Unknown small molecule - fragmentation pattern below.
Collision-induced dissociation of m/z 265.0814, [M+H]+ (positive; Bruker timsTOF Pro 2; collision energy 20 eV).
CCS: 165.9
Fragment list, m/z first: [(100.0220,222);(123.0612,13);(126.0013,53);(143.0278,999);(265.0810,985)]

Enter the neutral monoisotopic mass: 264.0733
What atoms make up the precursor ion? C13H14FN2OS+
Major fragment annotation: 143.0278 C5H7N2OS+; 126.0013 C5H4NOS+; 100.0220 C4H6NS+
Which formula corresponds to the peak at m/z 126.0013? C5H4NOS+
Precursor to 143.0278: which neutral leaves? C8H7F
Elemental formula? C13H13FN2OS
Predicted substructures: amide, benzene ring, thiazole, aryl fluoride
Structure, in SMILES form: c1cc(C(C)NC(=O)c2scnc2C)ccc1F
